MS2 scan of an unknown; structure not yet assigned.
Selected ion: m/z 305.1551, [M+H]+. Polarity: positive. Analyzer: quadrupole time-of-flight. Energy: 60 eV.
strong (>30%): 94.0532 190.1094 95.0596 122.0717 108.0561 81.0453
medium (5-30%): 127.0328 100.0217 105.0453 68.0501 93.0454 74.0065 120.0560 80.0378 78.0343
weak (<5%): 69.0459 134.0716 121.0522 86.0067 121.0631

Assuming [M+H]+, subtracting the adduct gives 305.1551 - 1.0073 = 304.1478 Da for the neutral.
10 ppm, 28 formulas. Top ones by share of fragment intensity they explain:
C14H20N6S +2.7 ppm, 80%
C11H16N10O -10.0 ppm, 70%
C14H17FN6O +10.0 ppm, 72%
No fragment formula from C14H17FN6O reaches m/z 127.0328, yet C14H20N6S explains it as C5H7N2S+.
Fragment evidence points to C14H20N6S; deviation +2.7 ppm, 8 rings plus double bonds.
Interpretation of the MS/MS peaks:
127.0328 C5H7N2S+, loss of C9H14N4
122.0717 C6H8N3+, loss of C8H13N3S
120.0560 C6H6N3+, loss of C8H15N3S
108.0561 C5H6N3+, loss of C9H15N3S
105.0453 C6H5N2+, loss of C8H16N4S
93.0454 C5H5N2+, loss of C9H16N4S
81.0453 C4H5N2+, loss of C10H16N4S
80.0378 C4H4N2+, loss of C10H17N4S
68.0501 C4H6N+, loss of C10H15N5S
What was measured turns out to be CC(C)(C)c1nsc(N2CCN(c3ccnnc3)CC2)n1, i.e. C14H20N6S.
